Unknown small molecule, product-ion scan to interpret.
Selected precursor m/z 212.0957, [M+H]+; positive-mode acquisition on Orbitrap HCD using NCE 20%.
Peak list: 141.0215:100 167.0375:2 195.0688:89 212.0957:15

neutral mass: 211.0876
fragments: 195.0688 C10H12ClN2+, 141.0215 C6H6ClN2+
formula: C10H14ClN3
smiles: NC1CCN(c2cccc(Cl)n2)CC1
